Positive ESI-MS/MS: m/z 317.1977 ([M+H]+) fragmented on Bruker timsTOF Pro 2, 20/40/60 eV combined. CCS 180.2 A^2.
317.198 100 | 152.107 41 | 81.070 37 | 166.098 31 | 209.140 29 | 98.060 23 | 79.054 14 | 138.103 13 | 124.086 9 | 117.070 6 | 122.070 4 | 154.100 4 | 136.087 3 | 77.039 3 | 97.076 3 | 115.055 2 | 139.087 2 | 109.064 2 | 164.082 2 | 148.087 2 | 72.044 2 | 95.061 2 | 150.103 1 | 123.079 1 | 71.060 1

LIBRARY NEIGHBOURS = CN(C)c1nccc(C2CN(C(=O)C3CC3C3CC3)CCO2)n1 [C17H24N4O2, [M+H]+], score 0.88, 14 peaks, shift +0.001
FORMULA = C17H24N4O2
FRAGMENTS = 166.098 C8H12N3O+; 152.107 C9H14NO+; 81.070 C6H9+
SMILES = CN(C)c1nccc(C2CN(C(=O)C3CC=CCC3)CCO2)n1
